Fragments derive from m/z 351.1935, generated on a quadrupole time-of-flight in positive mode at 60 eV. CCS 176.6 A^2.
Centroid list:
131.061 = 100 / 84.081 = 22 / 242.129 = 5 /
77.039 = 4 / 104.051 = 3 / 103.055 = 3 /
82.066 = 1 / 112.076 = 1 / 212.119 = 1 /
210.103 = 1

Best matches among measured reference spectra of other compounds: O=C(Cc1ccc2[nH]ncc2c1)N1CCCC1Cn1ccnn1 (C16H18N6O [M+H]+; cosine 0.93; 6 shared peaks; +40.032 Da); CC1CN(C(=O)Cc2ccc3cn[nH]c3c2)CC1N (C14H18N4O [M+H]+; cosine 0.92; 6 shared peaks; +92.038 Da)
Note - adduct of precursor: [M+H]+
State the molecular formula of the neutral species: C19H22N6O
Which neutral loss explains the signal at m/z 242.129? C5H7N3
What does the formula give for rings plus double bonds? 12
Connectivity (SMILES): O=C(Cc1ccc2[nH]ncc2c1)N1CCCC1Cn1cc(C2CC2)nn1
